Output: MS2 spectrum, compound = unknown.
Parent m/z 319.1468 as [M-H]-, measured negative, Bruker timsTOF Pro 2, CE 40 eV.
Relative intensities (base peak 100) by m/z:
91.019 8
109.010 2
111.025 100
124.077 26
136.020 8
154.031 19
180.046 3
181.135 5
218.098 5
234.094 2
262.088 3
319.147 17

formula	C17H21FN2O3
smiles	C1(C(=O)NC2CC2)CCCC(NC(=O)c2cc(F)ccc2O)C1
